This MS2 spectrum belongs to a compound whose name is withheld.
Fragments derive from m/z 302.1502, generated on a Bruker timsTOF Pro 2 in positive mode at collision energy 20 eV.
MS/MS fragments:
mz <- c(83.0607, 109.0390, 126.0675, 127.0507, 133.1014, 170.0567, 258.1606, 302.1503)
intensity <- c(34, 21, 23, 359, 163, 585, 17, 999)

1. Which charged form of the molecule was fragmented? [M+H]+
2. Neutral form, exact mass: 301.1426
3. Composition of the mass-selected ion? C16H20N3O3+
4. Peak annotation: 170.0567 C6H8N3O3+; 133.1014 C10H13+; 127.0507 C5H7N2O2+
5. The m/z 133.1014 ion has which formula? C10H13+
6. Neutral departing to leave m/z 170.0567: C10H12
7. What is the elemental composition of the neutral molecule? C16H19N3O3
8. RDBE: 9
9. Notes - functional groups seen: carboxylic acid, amide, benzene ring, pyrazole
10. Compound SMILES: Cc1cc(C)cc(C(C)NC(=O)c2c(C(=O)O)cnn2C)c1
11. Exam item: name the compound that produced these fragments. 5-{[1-(3,5-dimethylphenyl)ethyl]carbamoyl}-1-methyl-1H-pyrazole-4-carboxylic acid
